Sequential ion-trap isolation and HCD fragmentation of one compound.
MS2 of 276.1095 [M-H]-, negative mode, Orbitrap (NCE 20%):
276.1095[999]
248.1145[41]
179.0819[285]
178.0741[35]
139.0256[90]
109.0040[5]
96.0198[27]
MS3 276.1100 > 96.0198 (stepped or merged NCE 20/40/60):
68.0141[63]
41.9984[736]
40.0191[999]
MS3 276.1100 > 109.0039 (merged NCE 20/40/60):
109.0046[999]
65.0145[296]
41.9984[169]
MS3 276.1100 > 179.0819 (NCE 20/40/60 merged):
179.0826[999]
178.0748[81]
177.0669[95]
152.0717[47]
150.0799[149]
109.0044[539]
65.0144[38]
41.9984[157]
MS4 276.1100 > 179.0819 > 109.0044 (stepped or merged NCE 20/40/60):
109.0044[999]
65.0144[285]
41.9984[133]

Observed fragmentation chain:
C12H14N5O3- -(C9H12N2O2)-> C3H2N3O-
C12H14N5O3- -(C8H13N3O)-> C4HN2O2-
C12H14N5O3- -(C3H3N3O)-> C9H11N2O2- -(C5H10)-> C4HN2O2-
Formula: C12H15N5O3
Smiles: O=C(NCc1nc(=O)[nH][nH]1)c1coc(C2CCCC2)n1
